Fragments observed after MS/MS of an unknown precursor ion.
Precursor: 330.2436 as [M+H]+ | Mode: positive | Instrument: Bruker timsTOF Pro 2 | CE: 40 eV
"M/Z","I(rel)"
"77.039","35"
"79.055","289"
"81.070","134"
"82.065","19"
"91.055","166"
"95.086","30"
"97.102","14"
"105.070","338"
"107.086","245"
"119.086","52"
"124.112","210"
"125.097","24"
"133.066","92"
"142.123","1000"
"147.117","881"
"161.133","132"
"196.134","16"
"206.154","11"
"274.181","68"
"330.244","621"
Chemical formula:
C21H31NO2
Q: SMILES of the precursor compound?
CC(C)Cc1ccc(CCC(=O)N2C3CCC2CC(CO)C3)cc1
